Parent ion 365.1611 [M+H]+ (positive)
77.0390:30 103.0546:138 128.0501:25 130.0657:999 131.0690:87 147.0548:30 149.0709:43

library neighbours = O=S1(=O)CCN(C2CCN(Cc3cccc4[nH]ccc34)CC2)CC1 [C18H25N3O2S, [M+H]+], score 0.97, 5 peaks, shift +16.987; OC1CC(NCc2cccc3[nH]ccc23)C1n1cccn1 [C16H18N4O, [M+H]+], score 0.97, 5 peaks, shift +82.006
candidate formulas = C20H20N4O3 (+0.8 ppm), C8H20F4N10S (+2.5 ppm), C14H22F2N4O5 (-5.5 ppm), C15H26F2N4S2 (-7.9 ppm); 81 CHNOPSFCl formulas within 10 ppm
formula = C20H20N4O3
fragments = 149.0709 C8H9N2O+, 130.0657 C9H8N+
diagnostic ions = 77.0390 = phenyl
groups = amide, benzene ring, indole
smiles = CC(=O)Nc1cc(NC(C)=O)cc(C(=O)NCc2cc3ccccc3[nH]2)c1
instrument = Bruker timsTOF Pro 2
collision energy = 60 eV
ccs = 240.6
